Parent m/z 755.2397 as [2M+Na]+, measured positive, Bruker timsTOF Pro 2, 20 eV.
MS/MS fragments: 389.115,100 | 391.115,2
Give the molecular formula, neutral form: C17H22N2O5S. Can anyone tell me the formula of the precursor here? C34H44N4NaO10S2+.
